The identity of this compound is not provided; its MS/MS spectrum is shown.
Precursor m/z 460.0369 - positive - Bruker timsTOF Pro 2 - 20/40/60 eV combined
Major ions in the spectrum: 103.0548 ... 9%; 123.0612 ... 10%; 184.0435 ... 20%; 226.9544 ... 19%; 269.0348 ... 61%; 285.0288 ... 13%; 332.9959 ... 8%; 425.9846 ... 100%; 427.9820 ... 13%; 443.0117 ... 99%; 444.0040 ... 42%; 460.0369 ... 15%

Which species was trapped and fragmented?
[M+NH4]+
What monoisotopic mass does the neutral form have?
442.0036
What's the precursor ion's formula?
C15H18ClF3N3O4S2+
Major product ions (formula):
443.0117 C15H15ClF3N2O4S2+; 425.9846 C15H12ClF3NO4S2+; 103.0548 C8H7+
Which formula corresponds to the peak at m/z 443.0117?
C15H15ClF3N2O4S2+
Which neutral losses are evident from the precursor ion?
H3N (ammonia from the adduct) to 443.0117
Neutral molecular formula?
C15H14ClF3N2O4S2
Unsaturation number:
8
Detected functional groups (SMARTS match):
sulfonamide; benzene ring; trifluoromethyl; aryl chloride
What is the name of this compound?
4-chloro-N-[2-(4-sulfamoylphenyl)ethyl]-2-(trifluoromethyl)benzene-1-sulfonamide
Candidate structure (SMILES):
NS(=O)(=O)c1ccc(CCNS(=O)(=O)c2ccc(Cl)cc2C(F)(F)F)cc1
